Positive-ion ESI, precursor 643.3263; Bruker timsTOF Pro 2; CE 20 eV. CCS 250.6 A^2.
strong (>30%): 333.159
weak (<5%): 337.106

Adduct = [2M+Na]+
Neutral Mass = 310.1681
Formula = C19H22N2O2
